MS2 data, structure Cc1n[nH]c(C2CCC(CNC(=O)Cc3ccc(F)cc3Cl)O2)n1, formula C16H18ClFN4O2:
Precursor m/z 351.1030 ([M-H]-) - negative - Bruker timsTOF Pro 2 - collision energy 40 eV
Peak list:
122.0718 / 89 [C6H8N3-], 143.0054 / 3 [C7H5ClF-], 143.0110 / 2, 181.1094 / 100 [C8H13N4O-]
Ion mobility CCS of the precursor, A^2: 186.4
